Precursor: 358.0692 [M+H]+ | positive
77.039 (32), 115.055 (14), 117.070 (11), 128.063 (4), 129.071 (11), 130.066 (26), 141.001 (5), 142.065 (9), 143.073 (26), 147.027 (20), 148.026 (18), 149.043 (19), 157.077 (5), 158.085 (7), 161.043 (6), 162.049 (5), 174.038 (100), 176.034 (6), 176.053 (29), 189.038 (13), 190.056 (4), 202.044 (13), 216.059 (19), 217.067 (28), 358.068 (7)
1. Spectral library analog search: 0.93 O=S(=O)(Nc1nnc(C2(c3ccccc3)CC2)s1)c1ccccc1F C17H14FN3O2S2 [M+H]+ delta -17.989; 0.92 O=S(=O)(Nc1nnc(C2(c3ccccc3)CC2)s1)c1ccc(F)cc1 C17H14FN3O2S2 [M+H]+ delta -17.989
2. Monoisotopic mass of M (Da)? 357.0606
3. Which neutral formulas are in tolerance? C14H16NO8P (+1.6 ppm), C8H14Cl2FN9O2 (-3.4 ppm), C17H15N3O2S2 (+3.8 ppm), C14H11N7O3S (-7.0 ppm), C10H17F5NO3PS (+9.0 ppm); 124 CHNOPSFCl formulas within 10 ppm
4. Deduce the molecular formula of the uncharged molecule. C17H15N3O2S2
5. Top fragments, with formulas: 216.059 C11H10N3S+, 202.044 C10H8N3S+, 117.070 C9H9+, 115.055 C9H7+, 77.039 C6H5+
6. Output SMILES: c1ccccc1S(=O)(=O)Nc1nnc(C2(c3ccccc3)CC2)s1
7. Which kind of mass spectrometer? Bruker timsTOF Pro 2
8. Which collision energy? 40 eV
9. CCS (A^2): 182.5
